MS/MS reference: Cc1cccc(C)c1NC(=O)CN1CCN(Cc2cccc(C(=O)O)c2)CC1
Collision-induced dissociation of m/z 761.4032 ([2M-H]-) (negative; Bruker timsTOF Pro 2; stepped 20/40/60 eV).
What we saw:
HIGH [30-100%]	336.208, 380.198
LOW [0-5%]	120.082, 318.196
